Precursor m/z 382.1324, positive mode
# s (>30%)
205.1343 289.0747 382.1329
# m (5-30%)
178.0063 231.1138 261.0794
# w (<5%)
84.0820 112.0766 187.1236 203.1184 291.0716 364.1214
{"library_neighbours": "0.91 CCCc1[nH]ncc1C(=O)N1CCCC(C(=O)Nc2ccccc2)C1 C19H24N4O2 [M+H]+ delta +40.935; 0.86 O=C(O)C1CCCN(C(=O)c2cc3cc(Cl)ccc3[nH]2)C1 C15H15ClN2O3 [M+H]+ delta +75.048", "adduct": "[M+H]+", "formula": "C21H20ClN3O2", "precursor_ion": "C21H21ClN3O2+", "diagnostic_ions": "84.0820 = tetrahydropyridinium (piperidine type)", "smiles": "O=C(Nc1ccccc1)C1CCCN(C(=O)c2cc3cc(Cl)ccc3[nH]2)C1", "instrument": "Bruker timsTOF Pro 2", "collision_energy": "20 eV", "ccs": "198.1"}
